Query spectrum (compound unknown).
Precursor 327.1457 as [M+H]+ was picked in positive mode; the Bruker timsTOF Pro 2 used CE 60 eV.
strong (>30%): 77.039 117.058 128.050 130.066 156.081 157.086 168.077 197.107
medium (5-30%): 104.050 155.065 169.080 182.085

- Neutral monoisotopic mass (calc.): 326.1379
- Which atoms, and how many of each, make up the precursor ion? C17H19N4O3+
- For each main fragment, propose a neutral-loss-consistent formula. 197.107 C13H13N2+, 182.085 C12H10N2+, 77.039 C6H5+
- Identify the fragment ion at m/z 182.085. C12H10N2+
- Product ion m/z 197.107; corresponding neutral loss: C4H6N2O3
- Signature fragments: 77.039 = phenyl
- From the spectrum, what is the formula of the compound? C17H18N4O3
- Degree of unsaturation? 11
- Notes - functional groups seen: methoxy; benzene ring; pyrazole
- SMILES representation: COCc1nn(Cc2nn(-c3ccccc3)c3c2CCC3)c(=O)o1
